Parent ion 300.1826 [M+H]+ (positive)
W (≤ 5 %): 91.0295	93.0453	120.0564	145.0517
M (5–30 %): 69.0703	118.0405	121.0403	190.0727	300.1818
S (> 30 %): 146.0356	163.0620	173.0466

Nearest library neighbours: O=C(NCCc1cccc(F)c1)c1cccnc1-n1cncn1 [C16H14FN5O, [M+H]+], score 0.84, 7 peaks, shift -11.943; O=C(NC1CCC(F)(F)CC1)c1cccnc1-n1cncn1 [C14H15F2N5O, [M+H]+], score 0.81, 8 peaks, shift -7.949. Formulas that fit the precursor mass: C16H21N5O (+2.4 ppm), C12H26FNO6 (+3.0 ppm), C16H29NS2 (+3.9 ppm); 16 CHNOPSFCl formulas within 10 ppm. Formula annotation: C16H21N5O. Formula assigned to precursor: C16H22N5O+. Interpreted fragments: 190.0727 C8H8N5O+, 173.0466 C8H5N4O+, 145.0517 C7H5N4+, 121.0403 C6H5N2O+, 69.0703 C5H9+. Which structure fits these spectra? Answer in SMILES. O=C(NC1CCCCCCC1)c1cccnc1-n1cncn1. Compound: N-cyclooctyl-2-(1H-1,2,4-triazol-1-yl)pyridine-3-carboxamide. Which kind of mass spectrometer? Bruker timsTOF Pro 2. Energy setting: 40 eV. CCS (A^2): 179.1.
